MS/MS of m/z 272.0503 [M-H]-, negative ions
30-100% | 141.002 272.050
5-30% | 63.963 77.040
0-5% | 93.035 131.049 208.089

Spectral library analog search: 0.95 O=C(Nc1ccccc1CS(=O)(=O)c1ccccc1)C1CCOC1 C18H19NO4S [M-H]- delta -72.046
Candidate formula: C13H11N3O2S
Q: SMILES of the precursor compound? O=S(=O)(Nc1cccc2[nH]cnc12)c1ccccc1
Instrument: Bruker timsTOF Pro 2
CE: stepped 20/40/60 eV
Collision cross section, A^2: 156.7
